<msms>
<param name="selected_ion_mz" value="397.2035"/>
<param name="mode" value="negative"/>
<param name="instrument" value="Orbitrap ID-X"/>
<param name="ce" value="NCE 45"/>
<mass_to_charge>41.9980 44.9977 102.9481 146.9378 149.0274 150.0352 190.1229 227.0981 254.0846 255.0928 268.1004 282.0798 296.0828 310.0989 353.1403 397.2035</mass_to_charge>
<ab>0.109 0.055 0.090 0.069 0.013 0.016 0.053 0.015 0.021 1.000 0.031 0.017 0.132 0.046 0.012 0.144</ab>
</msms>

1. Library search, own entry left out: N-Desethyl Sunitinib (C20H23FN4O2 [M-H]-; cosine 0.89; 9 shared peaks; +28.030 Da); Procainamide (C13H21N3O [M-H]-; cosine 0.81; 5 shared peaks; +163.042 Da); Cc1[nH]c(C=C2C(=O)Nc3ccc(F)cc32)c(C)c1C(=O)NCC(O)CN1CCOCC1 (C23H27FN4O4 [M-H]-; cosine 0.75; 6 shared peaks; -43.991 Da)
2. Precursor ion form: [M-H]-
3. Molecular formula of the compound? C22H27FN4O2
4. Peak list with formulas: 41.9980 CNO-
5. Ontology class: Organoheterocyclic compounds > Indoles and derivatives > Indolines
6. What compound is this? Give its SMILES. c1(F)ccc2c(c1)C(=Cc1[nH]c(C)c(C(=O)NCCN(CC)CC)c1C)C(=O)N2
7. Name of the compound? Sunitinib
